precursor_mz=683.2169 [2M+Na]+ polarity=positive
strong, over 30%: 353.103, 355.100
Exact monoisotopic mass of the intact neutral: 330.1135
Which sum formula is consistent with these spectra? C18H19ClN2O2
Note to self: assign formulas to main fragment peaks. 353.103 C18H19ClN2NaO2+
Which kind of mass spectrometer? Bruker timsTOF Pro 2
Which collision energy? 20 eV
Collision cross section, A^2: 253.4
